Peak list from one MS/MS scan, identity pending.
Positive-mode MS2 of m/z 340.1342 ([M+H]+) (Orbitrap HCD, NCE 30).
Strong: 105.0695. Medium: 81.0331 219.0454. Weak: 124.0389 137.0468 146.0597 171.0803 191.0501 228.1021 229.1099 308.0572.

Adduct [M+H]+ -> M = 340.1342 - 1.0073 = 339.1269 Da
Mass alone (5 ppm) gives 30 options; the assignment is C20H18FNO3, error -0.4 ppm, RDBE 12.
Top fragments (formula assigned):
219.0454 C12H8FO3+, loss of C8H11N
105.0695 C8H9+, loss of C12H10FNO3
81.0331 C5H5O+, loss of C15H14FNO2
Observed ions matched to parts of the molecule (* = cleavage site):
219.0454 *C(=O)c1ccc(COc2ccc(F)cc2)o1
105.0695 *Cc1ccc(C)cc1
81.0331 *Cc1ccc(*)o1
Best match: Cc1ccc(CNC(=O)c2ccc(COc3ccc(F)cc3)o2)cc1 [C20H18FNO3]
